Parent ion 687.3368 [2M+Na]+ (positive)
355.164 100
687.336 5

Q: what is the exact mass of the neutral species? 332.1736. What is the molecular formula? C18H24N2O4. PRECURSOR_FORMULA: C36H48N4NaO8+. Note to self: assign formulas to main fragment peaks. 355.164 C18H24N2NaO4+. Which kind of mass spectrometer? Bruker timsTOF Pro 2. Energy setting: 20 eV. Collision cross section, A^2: 250.6.
